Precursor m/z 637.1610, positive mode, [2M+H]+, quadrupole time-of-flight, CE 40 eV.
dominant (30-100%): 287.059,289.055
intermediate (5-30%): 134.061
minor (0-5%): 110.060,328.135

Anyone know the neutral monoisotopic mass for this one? 318.0771. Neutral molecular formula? C16H15ClN2O3. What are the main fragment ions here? 287.059 C15H12ClN2O2+; 134.061 C8H8NO+. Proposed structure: COC(=O)c1ccc(NCc2cccc(C(N)=O)c2)cc1Cl.
